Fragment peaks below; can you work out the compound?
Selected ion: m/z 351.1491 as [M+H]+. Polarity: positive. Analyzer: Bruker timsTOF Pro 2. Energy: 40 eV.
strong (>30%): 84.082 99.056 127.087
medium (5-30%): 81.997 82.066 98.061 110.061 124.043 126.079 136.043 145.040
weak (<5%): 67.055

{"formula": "C16H22N4O3S", "smiles": "CCCS(=O)(=O)NC1CCN(c2nc(-c3ccccc3)no2)CC1"}
